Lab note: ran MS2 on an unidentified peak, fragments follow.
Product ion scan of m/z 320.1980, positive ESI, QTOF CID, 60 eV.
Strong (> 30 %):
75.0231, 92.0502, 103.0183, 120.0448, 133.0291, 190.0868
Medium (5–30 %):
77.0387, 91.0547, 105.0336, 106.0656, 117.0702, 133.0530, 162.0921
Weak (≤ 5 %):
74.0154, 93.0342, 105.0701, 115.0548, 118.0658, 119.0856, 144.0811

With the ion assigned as [M+H]+, the free molecule has mass 320.1980 - 1.0073 = 319.1907.
10 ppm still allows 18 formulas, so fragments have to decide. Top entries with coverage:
C10H25N9OS +1.4 ppm, 50%
C17H25N3O3 +3.5 ppm, 100%
C10H22FN9O2 +8.4 ppm, 43%
C22H25NO -9.1 ppm, 81%
C14H27ClFN5 -10.0 ppm, 46%
Peak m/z 133.0291 is consistent with C8H5O2+, a subformula of C17H25N3O3 but not of C22H25NO.
Preferred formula C17H25N3O3 -- +3.5 ppm, RDBE 7, strongest fragment support.
Subformula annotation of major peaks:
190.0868 C11H12NO2+, loss of C6H14N2O
162.0921 C10H12NO+, loss of C7H14N2O2
133.0291 C8H5O2+, loss of C9H21N3O
120.0448 C7H6NO+, loss of C10H20N2O2
105.0336 C7H5O+, loss of C10H21N3O2; benzoyl
103.0183 C7H3O+, loss of C10H23N3O2
92.0502 C6H6N+, loss of C11H20N2O3
77.0387 C6H5+, loss of C11H21N3O3; phenyl
75.0231 C6H3+, loss of C11H23N3O3
Pieces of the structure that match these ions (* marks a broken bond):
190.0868 *C(=O)c1cccc(C(=O)NCCC)c1
162.0921 *c1cccc(C(=O)NCCC)c1
133.0291 *C(=O)c1cccc(C(*)=O)c1
120.0448 *NC(=O)c1cccc(*)c1
This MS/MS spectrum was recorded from CCCNC(=O)c1cccc(C(=O)N2CCCOC(CN)C2)c1, which has the formula C17H25N3O3.
